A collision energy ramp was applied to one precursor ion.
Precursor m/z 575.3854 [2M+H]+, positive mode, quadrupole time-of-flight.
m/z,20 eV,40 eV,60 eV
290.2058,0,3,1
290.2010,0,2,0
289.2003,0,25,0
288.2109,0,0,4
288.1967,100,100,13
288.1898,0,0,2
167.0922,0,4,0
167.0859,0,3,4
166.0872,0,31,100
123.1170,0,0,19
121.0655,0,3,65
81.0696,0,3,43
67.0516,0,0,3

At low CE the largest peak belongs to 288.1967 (C18H26NO2+); by high CE, 166.0872 (C9H12NO2+) is largest.
1. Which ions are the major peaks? 288.1967 C18H26NO2+, 166.0872 C9H12NO2+, 123.1170 C9H15+, 121.0655 C8H9O+, 81.0696 C6H9+
2. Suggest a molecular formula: C18H25NO2
3. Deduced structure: C(C)(NC(=O)Cc1ccc(OC)cc1)C1CC2CCC1C2
